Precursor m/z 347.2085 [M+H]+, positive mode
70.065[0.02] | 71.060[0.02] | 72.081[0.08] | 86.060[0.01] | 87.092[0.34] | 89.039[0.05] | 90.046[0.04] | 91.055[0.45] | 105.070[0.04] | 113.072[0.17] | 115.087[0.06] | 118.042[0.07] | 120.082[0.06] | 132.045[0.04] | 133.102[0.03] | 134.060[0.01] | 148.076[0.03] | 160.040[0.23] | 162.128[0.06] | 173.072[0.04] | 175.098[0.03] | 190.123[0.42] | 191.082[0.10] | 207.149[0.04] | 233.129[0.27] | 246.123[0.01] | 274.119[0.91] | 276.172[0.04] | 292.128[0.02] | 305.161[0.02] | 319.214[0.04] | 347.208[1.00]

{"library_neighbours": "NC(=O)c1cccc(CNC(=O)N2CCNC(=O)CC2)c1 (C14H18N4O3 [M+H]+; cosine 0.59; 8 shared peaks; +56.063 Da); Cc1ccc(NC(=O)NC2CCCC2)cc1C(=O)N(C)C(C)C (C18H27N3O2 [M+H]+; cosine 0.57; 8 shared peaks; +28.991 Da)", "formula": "C18H26N4O3", "precursor_ion": "C18H27N4O3+", "diagnostic_ions": "91.055 = benzyl/tropylium", "smiles": "CC(C)N(C)C(=O)c1ccc(CNC(=O)N2CCNC(=O)C2C)cc1", "name": "2-methyl-N-({4-[methyl(propan-2-yl)carbamoyl]phenyl}methyl)-3-oxopiperazine-1-carboxamide", "instrument": "Bruker timsTOF Pro 2", "collision_energy": "stepped 20/40/60 eV", "ccs": "179.2"}
